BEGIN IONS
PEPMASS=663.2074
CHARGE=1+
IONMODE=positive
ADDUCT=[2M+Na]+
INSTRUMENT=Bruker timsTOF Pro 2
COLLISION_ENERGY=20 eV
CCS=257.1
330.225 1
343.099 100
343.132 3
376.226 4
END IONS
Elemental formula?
C12H15F3N4O3
Equivalents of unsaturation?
6
